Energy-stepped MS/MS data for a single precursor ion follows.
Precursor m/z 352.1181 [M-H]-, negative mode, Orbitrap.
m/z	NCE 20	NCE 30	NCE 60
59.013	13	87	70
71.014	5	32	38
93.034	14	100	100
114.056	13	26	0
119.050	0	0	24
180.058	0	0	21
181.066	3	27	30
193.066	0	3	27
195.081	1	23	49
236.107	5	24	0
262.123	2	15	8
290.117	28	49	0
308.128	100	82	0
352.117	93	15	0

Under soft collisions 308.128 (C19H18NO3-) leads; under hard collisions 93.034 (C6H5O-) leads.
Question: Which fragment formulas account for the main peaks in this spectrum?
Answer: 308.128 C19H18NO3-, 290.117 C19H16NO2-, 262.123 C18H16NO-, 236.107 C16H14NO-, 195.081 C14H11O-, 193.066 C14H9O-, 181.066 C13H9O-, 180.058 C13H8O-
Question: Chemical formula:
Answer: C20H19NO5
Question: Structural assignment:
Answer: NC(CC1c2ccccc2Oc2ccccc21)(C(=O)O)C1CC1C(=O)O
